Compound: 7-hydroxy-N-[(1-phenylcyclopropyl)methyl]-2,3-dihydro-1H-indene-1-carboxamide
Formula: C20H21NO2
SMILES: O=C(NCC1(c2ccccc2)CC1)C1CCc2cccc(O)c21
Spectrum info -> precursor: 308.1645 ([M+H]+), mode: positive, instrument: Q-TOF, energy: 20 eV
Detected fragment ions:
308.165   18 <C20H22NO2+> / 178.087   5 <C10H12NO2+> / 148.113   100 <C10H14N+> / 133.065   56 <C9H9O+> / 131.086   6 <C10H11+>
Ion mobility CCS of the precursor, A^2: 172.5
